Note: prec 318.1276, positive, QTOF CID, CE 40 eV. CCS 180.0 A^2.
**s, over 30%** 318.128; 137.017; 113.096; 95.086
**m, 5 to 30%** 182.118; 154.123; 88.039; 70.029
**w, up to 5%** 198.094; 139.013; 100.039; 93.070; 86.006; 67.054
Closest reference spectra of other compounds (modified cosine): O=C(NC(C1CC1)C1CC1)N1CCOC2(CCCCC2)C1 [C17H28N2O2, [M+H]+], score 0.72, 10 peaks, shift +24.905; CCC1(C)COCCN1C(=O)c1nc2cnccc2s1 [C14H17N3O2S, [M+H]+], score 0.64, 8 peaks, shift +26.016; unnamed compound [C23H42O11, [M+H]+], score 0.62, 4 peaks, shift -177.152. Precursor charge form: [M+H]+. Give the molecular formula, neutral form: C16H19N3O2S. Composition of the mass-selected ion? C16H20N3O2S+. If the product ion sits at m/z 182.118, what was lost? C6H4N2S. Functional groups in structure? amide, pyridine, morpholine, thiazole. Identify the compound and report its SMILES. O=C(c1nc2cnccc2s1)N1CCOC2(CCCCC2)C1.
